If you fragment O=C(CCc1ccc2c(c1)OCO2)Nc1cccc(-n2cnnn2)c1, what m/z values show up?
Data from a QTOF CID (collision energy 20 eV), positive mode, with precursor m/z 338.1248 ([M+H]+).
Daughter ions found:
| m/z (Th) | Relative intensity |
| :-: | :-: |
| 135.045 | 100 |
| 134.072 | 79 |
| 338.125 | 7 |
| 177.055 | 6 |
| 149.059 | 3 |
| 295.107 | 3 |
| 310.118 | 3 |
Ion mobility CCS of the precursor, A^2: 182.8
